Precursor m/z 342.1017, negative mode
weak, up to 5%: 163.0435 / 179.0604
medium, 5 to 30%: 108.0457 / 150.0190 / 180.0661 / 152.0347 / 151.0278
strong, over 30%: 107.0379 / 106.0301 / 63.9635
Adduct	[M-H]-
Neutral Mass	343.1090
Candidate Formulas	C15H21NO6S (+0.1 ppm), C13H21ClF3N3S (-2.1 ppm), C11H15ClFN9O (+5.1 ppm); 68 CHNOPSFCl formulas within 10 ppm
Formula	C15H21NO6S
Smiles	CCOC(=O)c1ccc(NS(=O)(=O)CC2(OC)CCC2)c(O)c1
Instrument	Bruker timsTOF Pro 2
Collision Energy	60 eV
Ccs	181.2
